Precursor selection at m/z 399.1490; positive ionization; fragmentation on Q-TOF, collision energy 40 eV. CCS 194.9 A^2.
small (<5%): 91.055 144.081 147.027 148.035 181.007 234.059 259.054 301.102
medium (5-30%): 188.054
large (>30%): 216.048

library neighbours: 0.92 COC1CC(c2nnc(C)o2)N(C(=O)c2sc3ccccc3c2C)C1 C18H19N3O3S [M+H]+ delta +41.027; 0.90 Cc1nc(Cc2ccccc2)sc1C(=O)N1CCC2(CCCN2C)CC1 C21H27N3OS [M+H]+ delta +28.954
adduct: [M+H]+
neutral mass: 398.1413
formula: C20H22N4O3S
smiles: CCc1nnc(C2CC(O)CN2C(=O)c2sc(Cc3ccccc3)nc2C)o1
